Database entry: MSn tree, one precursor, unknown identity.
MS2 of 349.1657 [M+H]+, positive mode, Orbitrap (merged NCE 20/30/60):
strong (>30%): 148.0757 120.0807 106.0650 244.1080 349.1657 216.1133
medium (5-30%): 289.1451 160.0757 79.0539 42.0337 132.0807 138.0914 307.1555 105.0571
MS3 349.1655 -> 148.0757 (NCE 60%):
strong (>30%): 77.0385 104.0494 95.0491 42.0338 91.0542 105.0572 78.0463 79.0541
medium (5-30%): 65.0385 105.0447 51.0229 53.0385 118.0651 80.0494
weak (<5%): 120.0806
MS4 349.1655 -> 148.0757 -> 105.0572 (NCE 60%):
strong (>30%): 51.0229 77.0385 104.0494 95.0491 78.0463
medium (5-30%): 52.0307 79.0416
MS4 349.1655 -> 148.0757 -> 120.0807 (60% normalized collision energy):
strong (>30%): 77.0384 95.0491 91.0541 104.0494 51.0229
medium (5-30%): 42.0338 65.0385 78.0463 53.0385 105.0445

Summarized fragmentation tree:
C20H21N4O2+ -(C11H11N3O)-> C9H10NO+ -(C2H3O)-> C7H7N+
C20H21N4O2+ -(C11H11N3O)-> C9H10NO+ -(CO)-> C8H10N+
Formula	C20H20N4O2
Class	Organoheterocyclic compounds > Pyrrolidines > Phenylpyrrolidines
Smiles	CN(C)c1cccc(-c2nc(C3CC(=O)N(c4ccccc4)C3)no2)c1
